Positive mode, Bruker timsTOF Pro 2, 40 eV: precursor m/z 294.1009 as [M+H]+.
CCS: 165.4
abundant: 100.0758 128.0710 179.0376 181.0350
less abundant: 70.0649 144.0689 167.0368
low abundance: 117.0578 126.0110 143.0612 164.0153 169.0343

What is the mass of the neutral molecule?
293.0931
Possible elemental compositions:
C14H16ClN3O2 (+1.8 ppm), C11H20Cl2F3N (+3.9 ppm), C7H18F3N5S2 (-6.6 ppm); 39 CHNOPSFCl formulas within 10 ppm
Which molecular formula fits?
C14H16ClN3O2
Is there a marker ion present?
70.0649 = pyrrolinium (proline/pyrrolidine immonium)
Elucidated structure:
Cn1c(CN2CCCC2C(=O)O)nc2cc(Cl)ccc21
